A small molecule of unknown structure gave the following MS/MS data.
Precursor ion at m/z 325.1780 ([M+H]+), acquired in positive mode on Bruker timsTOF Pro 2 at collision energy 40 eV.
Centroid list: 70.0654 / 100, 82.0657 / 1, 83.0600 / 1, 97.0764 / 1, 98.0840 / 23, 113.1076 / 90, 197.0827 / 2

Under [M+H]+, neutral M equals 325.1780 - 1.0073 = 324.1707 Da.
Mass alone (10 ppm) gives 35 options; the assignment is C17H20N6O, error +2.7 ppm, RDBE 11.
Product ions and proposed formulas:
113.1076 C6H13N2+, loss of C11H8N4O
98.0840 C5H10N2+, loss of C12H11N4O
70.0654 C4H8N+, loss of C13H13N5O
All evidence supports C17H20N6O with the connectivity CN1CCN(CC(=O)Nc2c(C#N)cnn2-c2ccccc2)CC1.
